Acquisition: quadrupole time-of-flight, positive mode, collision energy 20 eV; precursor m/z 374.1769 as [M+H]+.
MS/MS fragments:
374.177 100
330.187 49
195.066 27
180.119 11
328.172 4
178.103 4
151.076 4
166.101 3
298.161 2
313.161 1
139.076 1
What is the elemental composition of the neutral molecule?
C21H24FNO4
Structure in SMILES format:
c12cc(F)ccc1CCN(C(C(=O)O)c1cc(OC)cc(OC)c1)CC2C
